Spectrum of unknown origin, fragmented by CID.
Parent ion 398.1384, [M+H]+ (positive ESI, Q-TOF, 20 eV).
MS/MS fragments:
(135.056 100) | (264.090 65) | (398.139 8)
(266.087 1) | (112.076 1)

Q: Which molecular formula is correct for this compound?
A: C20H20ClN5O2
Q: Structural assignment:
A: Cc1cc(NC(=O)N2CCCC(c3nc(-c4ccc(Cl)cc4)no3)C2)ccn1
